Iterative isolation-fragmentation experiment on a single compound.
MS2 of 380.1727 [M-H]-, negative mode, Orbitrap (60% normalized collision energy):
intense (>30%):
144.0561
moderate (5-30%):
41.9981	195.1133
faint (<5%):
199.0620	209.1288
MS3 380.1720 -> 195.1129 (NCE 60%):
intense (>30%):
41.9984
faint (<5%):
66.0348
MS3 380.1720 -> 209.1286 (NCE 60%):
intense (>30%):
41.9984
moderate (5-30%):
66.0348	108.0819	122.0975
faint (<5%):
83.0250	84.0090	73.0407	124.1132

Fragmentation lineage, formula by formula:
C20H22N5O3- -(C10H7N3O)-> C10H15N2O2-
C20H22N5O3- -(C9H5N3O)-> C11H17N2O2-
Formula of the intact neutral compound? C20H23N5O3
Top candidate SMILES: O=C1N(CC(=O)Nc2ccc3nccnc3c2)C(=O)NC12CC(C)CC(C)C2
